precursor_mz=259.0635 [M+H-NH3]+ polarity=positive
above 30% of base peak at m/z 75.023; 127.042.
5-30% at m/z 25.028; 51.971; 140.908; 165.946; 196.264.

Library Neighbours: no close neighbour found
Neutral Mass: 275.0825
Formula: C14H14ClN3O
Fragments: 127.042 C9H5N+
Smiles: c1cc(Cl)cc2nc(C(=O)N3CCC(N)C3)ccc12
Name: (3R)-1-(7-chloroquinoline-2-carbonyl)pyrrolidin-3-amine
Instrument: Bruker timsTOF Pro 2
Collision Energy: 60 eV
Ccs: 151.6
